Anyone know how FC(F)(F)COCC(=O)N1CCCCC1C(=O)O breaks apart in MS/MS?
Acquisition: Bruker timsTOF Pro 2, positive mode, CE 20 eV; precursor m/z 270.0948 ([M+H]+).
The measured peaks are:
```text
m/z 224.0902, Int. 100
m/z 196.0953, Int. 10
m/z 270.0953, Int. 8
m/z 84.0817, Int. 6
m/z 252.0837, Int. 3
```
CCS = 152.4
